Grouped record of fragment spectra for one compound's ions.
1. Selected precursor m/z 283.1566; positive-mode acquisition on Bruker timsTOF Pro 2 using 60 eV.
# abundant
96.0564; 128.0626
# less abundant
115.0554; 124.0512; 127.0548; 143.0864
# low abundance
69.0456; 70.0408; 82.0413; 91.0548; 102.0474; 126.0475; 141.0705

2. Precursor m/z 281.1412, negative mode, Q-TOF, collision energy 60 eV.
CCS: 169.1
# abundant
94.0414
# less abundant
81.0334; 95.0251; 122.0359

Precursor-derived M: 282.1493 from 283.1566 as [M+H]+; 282.1485 from 281.1412 as [M-H]-.
1. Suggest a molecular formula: C16H18N4O
2. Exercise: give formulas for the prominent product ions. from the [M-H]- precursor, 122.0359 C5H4N3O-, 94.0414 C4H4N3-
3. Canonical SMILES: C(=O)(CCc1nnc[nH]1)N1CC2CCC1c1ccccc12
